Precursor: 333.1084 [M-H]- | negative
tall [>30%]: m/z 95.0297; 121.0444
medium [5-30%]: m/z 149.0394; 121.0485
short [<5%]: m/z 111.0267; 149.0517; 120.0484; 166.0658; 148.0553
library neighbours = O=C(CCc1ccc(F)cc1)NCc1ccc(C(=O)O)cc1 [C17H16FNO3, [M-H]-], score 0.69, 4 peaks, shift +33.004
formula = C17H19FN2O2S
fragments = 111.0267 C6H7S-; 95.0297 C6H4F-
rdbe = 9
groups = amide; benzene ring; thiophene; aryl fluoride
name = 3-[(2,5-dimethylthiophen-3-yl)formamido]-2-[(4-fluorophenyl)methyl]propanamide
smiles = Cc1cc(C(=O)NCC(Cc2ccc(F)cc2)C(N)=O)c(C)s1
instrument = Bruker timsTOF Pro 2
collision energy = 60 eV
ccs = 181.7
